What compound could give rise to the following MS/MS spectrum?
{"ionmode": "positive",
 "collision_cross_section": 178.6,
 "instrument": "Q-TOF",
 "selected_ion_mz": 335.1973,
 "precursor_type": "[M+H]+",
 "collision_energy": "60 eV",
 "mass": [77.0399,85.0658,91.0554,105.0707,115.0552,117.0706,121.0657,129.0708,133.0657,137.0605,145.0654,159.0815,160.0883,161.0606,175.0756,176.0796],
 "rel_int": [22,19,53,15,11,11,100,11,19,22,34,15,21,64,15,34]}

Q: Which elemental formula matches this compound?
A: C18H26N2O4
Q: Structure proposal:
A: COc1ccc(OC)c(C2CCCN2C(=O)NCC2CCCO2)c1
Q: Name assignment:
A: 2-(2,5-dimethoxyphenyl)-N-[(oxolan-2-yl)methyl]pyrrolidine-1-carboxamide
